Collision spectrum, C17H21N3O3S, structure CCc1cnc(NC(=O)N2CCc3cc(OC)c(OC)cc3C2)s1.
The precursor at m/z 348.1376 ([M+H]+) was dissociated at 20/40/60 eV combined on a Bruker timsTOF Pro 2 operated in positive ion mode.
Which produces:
| mass | Height | Annotation |
| :--- | :--- | :--- |
| 348.1382 | 50 | C17H22N3O3S+ |
| 220.0975 | 54 | C12H14NO3+ |
| 205.0738 | 30 |  |
| 194.1184 | 100 | C11H16NO2+ |
| 190.0507 | 14 | C10H8NO3+ |
| 189.0791 | 27 | C11H11NO2+ |
| 176.0713 | 18 | C10H10NO2+ |
| 174.0557 | 13 | C10H8NO2+ |
| 165.0917 | 17 | C10H13O2+ |
| 162.0581 | 17 |  |
| 155.0280 | 84 | C6H7N2OS+ |
| 146.0643 | 19 |  |
Collision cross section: 189.5
